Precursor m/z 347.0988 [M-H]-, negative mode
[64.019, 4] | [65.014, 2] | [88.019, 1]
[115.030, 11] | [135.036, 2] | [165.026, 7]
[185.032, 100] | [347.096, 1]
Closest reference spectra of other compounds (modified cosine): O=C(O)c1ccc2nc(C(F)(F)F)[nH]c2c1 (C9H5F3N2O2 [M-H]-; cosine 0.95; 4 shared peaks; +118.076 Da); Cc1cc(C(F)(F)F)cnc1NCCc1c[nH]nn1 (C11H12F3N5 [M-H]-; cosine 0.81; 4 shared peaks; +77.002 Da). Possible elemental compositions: C11H20F3N2O5P (-0.3 ppm), C14H11F3N8 (+0.6 ppm), C14H24Cl2F2O3 (-2.8 ppm), C20H22Cl2O (+3.8 ppm), C15H22ClFN2O2S (-4.0 ppm); 42 CHNOPSFCl formulas within 5 ppm. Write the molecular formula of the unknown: C14H11F3N8. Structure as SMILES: FC(F)(F)c1nc2ccccc2n1CCNc1ccc2nnnn2n1. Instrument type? Orbitrap ID-X, MSn scans merged into one pseudo-MS2. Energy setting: stepped or merged NCE 20/30/40/60.
